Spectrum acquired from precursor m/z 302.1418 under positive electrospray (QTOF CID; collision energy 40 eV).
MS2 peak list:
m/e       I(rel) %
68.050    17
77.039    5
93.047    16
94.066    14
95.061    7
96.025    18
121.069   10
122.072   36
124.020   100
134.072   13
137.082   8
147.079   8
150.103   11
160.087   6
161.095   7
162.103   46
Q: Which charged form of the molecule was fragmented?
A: [M+H]+
Q: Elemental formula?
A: C15H16FN5O
Q: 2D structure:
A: O=C(NCc1nnc(C2CC2)n1C1CC1)c1ccncc1F
